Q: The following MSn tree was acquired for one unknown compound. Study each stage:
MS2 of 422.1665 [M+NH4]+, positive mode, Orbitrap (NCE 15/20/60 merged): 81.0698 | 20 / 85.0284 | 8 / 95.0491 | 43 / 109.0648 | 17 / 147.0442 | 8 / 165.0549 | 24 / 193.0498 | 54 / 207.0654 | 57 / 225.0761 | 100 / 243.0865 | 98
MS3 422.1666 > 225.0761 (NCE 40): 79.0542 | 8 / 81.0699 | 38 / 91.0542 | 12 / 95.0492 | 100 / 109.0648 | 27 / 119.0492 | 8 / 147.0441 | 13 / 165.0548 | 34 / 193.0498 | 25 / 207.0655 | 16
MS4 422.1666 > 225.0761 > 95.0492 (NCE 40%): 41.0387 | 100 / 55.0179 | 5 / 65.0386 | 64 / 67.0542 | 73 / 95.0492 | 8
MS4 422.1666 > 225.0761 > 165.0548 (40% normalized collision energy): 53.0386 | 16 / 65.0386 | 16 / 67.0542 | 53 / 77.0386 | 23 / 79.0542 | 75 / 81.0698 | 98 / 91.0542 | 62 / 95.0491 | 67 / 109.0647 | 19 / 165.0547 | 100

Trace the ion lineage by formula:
C17H28NO11+ -(C6H15NO6)-> C11H13O5+ -(C5H6O4)-> C6H7O+
C17H28NO11+ -(C6H15NO6)-> C11H13O5+ -(C2H4O2)-> C9H9O3+
- Empirical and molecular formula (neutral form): C17H24O11
- Assigned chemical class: Terpene glycosides
- Predicted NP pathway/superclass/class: Terpenoids > Monoterpenoids
- Any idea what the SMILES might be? C(O)C1OC(OC2OC=C(C(=O)OC)C3(O)C(=O)CC(C)C23)C(O)C(O)C1O
- Assigned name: Hastatoside
- Taxa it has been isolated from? Verbena officinalis, Penstemon secundiflorus and 4 more
